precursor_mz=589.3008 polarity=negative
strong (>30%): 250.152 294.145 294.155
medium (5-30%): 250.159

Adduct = [2M-H]-
Formula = C14H21N3O4
Fragments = 294.145 C14H20N3O4-
Instrument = Bruker timsTOF Pro 2
Collision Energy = 20 eV
Ccs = 232.8
